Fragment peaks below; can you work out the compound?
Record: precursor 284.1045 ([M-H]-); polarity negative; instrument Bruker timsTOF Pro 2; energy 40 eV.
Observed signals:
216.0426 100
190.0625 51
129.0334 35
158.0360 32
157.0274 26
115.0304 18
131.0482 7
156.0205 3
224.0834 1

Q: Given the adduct [M-H]-, what is the neutral mass? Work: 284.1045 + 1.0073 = 285.1118 Da.
At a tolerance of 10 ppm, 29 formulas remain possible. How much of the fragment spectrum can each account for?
C8H15N9OS -0.9 ppm, 89%
C15H15N3O3 +1.5 ppm, 100%
C12H16FN3O4 -2.5 ppm, 87%
C13H20NO4P -4.3 ppm, 88%
Preferred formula C15H15N3O3 -- +1.5 ppm, RDBE 10, strongest fragment support.
Consistent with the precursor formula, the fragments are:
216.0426 C10H6N3O3-, loss of isoprene (C5H8)
190.0625 C9H8N3O2-, loss of C6H6O
158.0360 C8H4N3O-, loss of C7H10O2
156.0205 C8H2N3O-, loss of C7H12O2
115.0304 C7H3N2-, loss of C8H11NO3
Which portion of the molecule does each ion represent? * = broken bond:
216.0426 *C(=O)Nc1nc2c(C(=O)OC)cccc2[nH]1
190.0625 *Nc1nc2c(C(=O)OC)cccc2[nH]1
115.0304 *c1nc2c(*)cccc2[nH]1
We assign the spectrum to methyl 2-(cyclopent-1-ene-1-amido)-1H-1,3-benzodiazole-4-carboxylate, formula C15H15N3O3, SMILES COC(=O)c1cccc2[nH]c(NC(=O)C3=CCCC3)nc12.
